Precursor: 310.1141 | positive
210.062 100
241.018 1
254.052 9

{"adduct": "[M+H]+", "candidate_formulas": "C12H23NO4S2 (-0.1 ppm), C12H15N5O5 (-1.6 ppm), C11H19NO9 (+2.7 ppm), C18H13F2N3 (-3.0 ppm), C13H19N5S2 (-4.4 ppm); 19 CHNOPSFCl formulas within 5 ppm", "formula": "C12H15N5O5", "precursor_ion": "C12H16N5O5+", "neutral_losses": "C4H8 (butene) to 254.052; C5H8O2 (a Boc group, as isobutene + CO2) to 210.062", "smiles": "CC(C)(C)OC(=O)Nc1nc(=O)c2ncn(CC(=O)O)c2[nH]1", "instrument": "Orbitrap ID-X", "collision_energy": "NCE 20"}
